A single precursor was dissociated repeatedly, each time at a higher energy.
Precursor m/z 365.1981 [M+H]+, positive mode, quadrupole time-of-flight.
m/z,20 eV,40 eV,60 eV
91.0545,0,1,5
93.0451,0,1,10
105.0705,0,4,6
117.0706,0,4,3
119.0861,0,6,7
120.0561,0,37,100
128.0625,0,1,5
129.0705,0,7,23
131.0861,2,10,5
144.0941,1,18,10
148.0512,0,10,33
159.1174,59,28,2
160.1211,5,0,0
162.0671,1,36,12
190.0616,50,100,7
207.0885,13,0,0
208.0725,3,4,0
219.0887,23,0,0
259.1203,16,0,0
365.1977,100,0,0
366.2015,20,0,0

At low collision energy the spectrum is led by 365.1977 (C21H25N4O2+); at high energy, 120.0561 (C6H6N3+) takes over.
Question: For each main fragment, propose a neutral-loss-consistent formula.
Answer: 259.1203 C13H15N4O2+, 219.0887 C10H11N4O2+, 207.0885 C9H11N4O2+, 190.0616 C9H8N3O2+, 162.0671 C8H8N3O+, 159.1174 C12H15+, 148.0512 C7H6N3O+, 144.0941 C11H12+
Question: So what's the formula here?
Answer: C21H24N4O2
Question: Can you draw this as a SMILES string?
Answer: c1(C(=O)N2CCCC2c2cc(C)ccc2C)nc(-c2cnn(C)c2)oc1C
